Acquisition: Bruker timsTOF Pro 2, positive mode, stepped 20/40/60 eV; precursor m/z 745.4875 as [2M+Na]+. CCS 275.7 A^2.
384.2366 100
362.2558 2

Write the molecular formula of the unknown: C19H31N5O2
Report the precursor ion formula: C38H62N10NaO4+
